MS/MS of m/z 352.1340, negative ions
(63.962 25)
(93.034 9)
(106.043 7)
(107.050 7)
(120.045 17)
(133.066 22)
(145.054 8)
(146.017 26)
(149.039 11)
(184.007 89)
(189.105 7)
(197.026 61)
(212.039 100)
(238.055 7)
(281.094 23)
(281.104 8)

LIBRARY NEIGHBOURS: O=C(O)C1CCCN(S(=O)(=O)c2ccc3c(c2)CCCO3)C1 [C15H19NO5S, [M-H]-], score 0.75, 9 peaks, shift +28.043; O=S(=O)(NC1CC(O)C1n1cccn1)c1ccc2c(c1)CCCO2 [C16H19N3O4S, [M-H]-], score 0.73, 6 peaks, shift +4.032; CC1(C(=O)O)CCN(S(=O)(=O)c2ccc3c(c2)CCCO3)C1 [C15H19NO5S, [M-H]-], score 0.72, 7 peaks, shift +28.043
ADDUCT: [M-H]-
FORMULA: C16H23N3O4S
GROUPS: sulfonamide; urea; benzene ring; pyrrolidine
NAME: 3-(3,4-dihydro-2H-1-benzopyran-6-sulfonamido)-N-ethylpyrrolidine-1-carboxamide
SMILES: CCNC(=O)N1CCC(NS(=O)(=O)c2ccc3c(c2)CCCO3)C1
INSTRUMENT: Bruker timsTOF Pro 2
COLLISION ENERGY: 60 eV
CCS: 189.8
